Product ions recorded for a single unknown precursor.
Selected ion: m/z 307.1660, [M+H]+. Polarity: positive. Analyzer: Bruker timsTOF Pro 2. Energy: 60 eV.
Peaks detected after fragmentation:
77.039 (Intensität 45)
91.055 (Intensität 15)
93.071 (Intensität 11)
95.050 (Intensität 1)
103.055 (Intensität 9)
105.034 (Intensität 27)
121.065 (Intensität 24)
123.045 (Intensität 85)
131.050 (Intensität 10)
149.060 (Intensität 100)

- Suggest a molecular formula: C16H22N2O4
- Canonical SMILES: COCC1(C(N)=O)CCCN1Cc1ccc2c(c1)OCCO2
